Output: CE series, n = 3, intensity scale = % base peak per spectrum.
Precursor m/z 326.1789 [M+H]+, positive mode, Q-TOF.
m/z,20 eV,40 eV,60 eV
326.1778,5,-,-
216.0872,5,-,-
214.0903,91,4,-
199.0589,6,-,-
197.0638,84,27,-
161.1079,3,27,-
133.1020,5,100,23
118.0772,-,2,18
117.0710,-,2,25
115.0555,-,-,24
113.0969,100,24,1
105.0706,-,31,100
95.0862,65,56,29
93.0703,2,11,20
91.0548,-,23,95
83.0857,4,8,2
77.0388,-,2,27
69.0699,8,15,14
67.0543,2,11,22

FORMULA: C17H27NO3S
SMILES: CC(NS(=O)(=O)c1ccc(C(C)(C)C)cc1)C1CCOCC1
NAME: 4-tert-butyl-N-[1-(oxan-4-yl)ethyl]benzene-1-sulfonamide
